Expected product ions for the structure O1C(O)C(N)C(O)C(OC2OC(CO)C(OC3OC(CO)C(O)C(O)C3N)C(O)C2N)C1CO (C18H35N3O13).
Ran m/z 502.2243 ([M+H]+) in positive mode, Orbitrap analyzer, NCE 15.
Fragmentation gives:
HIGH (>30%) | 45.0334, 89.0594, 102.0673, 133.0858, 162.0762, 177.1123, 323.1457
MID (5-30%) | 57.0697, 71.0853, 73.0282, 87.0437, 144.0653
